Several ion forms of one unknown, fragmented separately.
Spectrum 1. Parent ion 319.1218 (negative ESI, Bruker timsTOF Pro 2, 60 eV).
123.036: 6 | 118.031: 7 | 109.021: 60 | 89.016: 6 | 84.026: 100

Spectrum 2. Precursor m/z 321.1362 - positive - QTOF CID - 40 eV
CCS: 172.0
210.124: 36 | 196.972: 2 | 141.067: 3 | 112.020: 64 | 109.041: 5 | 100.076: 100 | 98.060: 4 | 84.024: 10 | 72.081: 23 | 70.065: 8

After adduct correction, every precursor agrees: 320.1291 from 319.1218 as [M-H]-; 320.1289 from 321.1362 as [M+H]+.
Predicted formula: C15H17FN4O3. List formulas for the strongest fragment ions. from the [M+H]+ precursor, 210.124 C10H16N3O2+, 112.020 C5H3FNO+, 100.076 C5H10NO+, 84.024 C4H3FN+, 72.081 C4H10N+. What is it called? (2R,6R)-2-(3-cyclopropyl-1,2,4-oxadiazol-5-yl)-4-(4-fluoro-1H-pyrrole-2-carbonyl)-6-methylmorpholine. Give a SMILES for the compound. CC1CN(C(=O)c2cc(F)c[nH]2)CC(c2nc(C3CC3)no2)O1.
